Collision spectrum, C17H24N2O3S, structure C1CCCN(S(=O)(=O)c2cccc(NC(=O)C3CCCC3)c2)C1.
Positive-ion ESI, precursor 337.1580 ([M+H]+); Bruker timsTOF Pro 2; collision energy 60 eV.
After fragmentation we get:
mass=97.065;height=3 mass=92.050;height=7 mass=84.081;height=100 mass=70.065;height=5 mass=69.070;height=22
CCS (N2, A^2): 180.2
